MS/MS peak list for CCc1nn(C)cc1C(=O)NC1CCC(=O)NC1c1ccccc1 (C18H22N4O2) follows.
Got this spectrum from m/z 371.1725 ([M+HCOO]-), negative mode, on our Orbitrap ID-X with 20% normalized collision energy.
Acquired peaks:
44.998 100
152.082 3 C7H10N3O-
161.083 3 C8H9N4-
172.076 5 C11H10NO-
325.167 80 C18H21N4O2-
